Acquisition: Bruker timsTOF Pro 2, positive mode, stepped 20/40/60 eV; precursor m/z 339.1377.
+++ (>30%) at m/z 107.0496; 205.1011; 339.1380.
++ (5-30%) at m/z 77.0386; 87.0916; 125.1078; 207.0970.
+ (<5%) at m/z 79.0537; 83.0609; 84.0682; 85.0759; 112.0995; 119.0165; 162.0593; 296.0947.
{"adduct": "[M+H]+", "formula": "C16H22N2O4S", "name": "3-{4-[2-(4-hydroxyphenyl)acetyl]piperazin-1-yl}-1lambda6-thiolane-1,1-dione", "smiles": "O=C(Cc1ccc(O)cc1)N1CCN(C2CCS(=O)(=O)C2)CC1"}
